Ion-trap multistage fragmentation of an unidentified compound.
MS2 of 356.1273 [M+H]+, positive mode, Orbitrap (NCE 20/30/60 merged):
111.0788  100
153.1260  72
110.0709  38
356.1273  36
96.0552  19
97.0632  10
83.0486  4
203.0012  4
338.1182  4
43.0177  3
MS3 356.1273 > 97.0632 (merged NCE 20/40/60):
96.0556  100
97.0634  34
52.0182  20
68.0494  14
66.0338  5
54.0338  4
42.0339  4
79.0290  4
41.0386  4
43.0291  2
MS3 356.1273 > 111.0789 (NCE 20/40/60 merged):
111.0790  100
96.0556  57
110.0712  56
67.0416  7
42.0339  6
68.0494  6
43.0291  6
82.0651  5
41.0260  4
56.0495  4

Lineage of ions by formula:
C15H22N3O5S+ -(C10H13O5S)-> C5H9N3+
{"formula": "C15H21N3O5S", "smiles": "CCCC(C)c1cc(NS(=O)(=O)c2cc(C(=O)OC)oc2C)n[nH]1"}
